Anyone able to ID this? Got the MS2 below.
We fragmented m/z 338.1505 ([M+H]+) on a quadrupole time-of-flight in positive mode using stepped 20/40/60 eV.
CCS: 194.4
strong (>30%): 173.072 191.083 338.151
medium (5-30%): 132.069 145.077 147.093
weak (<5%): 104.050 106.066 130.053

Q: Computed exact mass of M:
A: 337.1426
Q: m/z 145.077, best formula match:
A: C9H9N2+
Q: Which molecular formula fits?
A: C19H19N3O3
Q: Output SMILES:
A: C(OC(=O)c1ccc2c(c1)nc(C)n2C)C(=O)NCc1ccccc1
